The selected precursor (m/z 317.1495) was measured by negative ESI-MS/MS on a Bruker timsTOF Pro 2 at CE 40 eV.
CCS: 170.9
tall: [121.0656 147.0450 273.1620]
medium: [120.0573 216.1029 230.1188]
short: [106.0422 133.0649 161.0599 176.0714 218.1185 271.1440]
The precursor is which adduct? [M-H]-. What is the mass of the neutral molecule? 318.1580. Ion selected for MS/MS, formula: C17H21N2O4-. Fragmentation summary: 273.1620 C16H21N2O2-; 230.1188 C14H16NO2-; 216.1029 C13H14NO2-; 147.0450 C9H7O2-; 133.0649 C9H9O-; 121.0656 C8H9O-; 120.0573 C8H8O-. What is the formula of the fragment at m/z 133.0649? C9H9O-. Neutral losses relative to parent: CO2 (carbon dioxide) to 273.1620. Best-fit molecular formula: C17H22N2O4. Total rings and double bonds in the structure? 8. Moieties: amide; phenol; carbamate; benzene ring; pyrrolidine. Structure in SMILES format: Cc1ccc(CC(=O)N2CCC(CN3CCOC3=O)C2)cc1O.
